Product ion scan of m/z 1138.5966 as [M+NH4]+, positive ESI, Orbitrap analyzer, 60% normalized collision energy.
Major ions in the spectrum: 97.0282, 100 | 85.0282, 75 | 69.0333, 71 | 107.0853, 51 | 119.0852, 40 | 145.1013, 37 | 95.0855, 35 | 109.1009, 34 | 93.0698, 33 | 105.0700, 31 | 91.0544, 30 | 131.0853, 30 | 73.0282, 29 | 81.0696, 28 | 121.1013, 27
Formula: C54H88O24
Smiles: CC(=O)OC1CC(C)(C)CC2C13C(O)CC1(C)C4(C)CCC5C(C)(C)C(OC6OCC(OC7OC(CO)C(O)C(O)C7OC7OCC(O)C(O)C7O)C(O)C6OC6OC(CO)C(O)C(O)C6O)CCC5(C)C4CCC21OC3O
